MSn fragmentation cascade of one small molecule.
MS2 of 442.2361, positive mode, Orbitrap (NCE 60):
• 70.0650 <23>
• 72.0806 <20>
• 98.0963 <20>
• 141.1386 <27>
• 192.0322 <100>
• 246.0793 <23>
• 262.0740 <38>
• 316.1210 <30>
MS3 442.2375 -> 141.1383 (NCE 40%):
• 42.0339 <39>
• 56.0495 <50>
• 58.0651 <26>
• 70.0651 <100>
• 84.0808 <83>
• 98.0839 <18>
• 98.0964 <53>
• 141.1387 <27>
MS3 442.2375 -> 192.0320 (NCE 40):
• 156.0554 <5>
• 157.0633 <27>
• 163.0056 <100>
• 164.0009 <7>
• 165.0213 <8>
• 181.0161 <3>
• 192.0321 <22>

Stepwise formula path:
C24H33ClN5O+ -(C16H16ClN3O)-> C8H17N2+
C24H33ClN5O+ -(C15H26N2O)-> C9H7ClN3+
Adduct	[M+H]+
Formula	C24H32ClN5O
Smiles	c12ccc(Cl)cc1c(N1CCC(OCC#CCN3CCN(C(C)C)CC3)CC1)ncn2
